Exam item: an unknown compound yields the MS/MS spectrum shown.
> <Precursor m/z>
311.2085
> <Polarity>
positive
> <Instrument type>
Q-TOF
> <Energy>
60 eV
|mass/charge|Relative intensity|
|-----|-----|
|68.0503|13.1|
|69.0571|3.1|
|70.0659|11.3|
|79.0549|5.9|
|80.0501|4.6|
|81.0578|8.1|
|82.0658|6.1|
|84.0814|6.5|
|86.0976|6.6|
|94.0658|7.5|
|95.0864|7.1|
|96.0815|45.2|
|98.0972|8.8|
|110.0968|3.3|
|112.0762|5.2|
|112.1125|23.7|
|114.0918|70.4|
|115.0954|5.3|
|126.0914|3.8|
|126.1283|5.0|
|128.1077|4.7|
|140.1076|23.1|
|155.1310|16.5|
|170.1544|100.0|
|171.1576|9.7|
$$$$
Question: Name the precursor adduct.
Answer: [M+H]+
Question: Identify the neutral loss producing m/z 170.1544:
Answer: C5H7N3O2
Question: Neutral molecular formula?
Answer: C15H26N4O3
Question: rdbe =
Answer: 5
Question: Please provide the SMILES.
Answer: CC1CN(C(C(=O)N(C)Cc2ncon2)C(C)C)CC(C)O1
